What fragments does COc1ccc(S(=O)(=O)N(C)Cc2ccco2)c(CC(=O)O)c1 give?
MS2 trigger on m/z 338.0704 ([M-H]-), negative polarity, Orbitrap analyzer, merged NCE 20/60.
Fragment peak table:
# S (> 30 %)
185.028 [C8H9O3S-]
# M (5–30 %)
121.066 [C8H9O-],63.962 [O2S-]
# W (≤ 5 %)
106.043 [C7H6O-]
